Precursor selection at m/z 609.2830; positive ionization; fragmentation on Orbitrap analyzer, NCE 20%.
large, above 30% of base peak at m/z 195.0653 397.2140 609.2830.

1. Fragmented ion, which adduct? [M+H]+
2. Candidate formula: C33H40N2O9
3. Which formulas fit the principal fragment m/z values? 397.2140 C23H29N2O4+, 195.0653 C10H11O4+
4. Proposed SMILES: COC(=O)C1C2CC3c4[nH]c5cc(OC)ccc5c4CCN3CC2CC(OC(=O)c2cc(OC)c(OC)c(OC)c2)C1OC
5. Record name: reserpine
6. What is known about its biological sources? Rauvolfia serpentina, Rauvolfia verticillata, among others
